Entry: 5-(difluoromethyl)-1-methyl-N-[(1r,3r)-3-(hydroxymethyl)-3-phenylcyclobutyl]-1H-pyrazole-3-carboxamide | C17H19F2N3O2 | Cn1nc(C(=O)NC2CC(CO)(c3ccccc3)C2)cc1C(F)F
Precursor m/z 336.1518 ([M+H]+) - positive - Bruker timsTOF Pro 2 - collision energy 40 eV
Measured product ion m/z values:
Big peaks (> 30 %)	91.055 [C7H7+], 159.037 [C6H5F2N2O+]
Mid-size peaks (5–30 %)	128.062, 105.034, 143.086, 77.039 [C6H5+], 131.086 [C10H11+]
Small peaks (≤ 5 %)	115.055 [C9H7+], 117.070 [C9H9+], 127.055 [C10H7+]
Collision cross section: 177.1
